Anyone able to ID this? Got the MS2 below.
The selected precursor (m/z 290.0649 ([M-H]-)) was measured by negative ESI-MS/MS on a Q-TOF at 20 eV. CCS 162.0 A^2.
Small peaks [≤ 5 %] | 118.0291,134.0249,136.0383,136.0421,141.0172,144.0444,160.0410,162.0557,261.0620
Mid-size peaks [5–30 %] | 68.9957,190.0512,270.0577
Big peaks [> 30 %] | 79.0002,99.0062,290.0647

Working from [M-H]-: M = 290.0649 + 1.0073 = 291.0722 Da.
Formula: C12H12F3NO4, +1.1 ppm, RDBE 6 (one of 44 candidates at 10 ppm).
Given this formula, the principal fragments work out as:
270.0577 C12H10F2NO4-, loss of hydrogen fluoride (FH)
190.0512 C10H8NO3-, loss of C2H3F3O
99.0062 C2H2F3O-, loss of C10H9NO3
79.0002 C2HF2O-, loss of C10H10FNO3
68.9957 CF3-, loss of C11H11NO4
On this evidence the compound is N-(1,3-dioxaindan-5-yl)-3-(2,2,2-trifluoroethoxy)propanamide (C12H12F3NO4), SMILES O=C(CCOCC(F)(F)F)Nc1ccc2c(c1)OCO2.
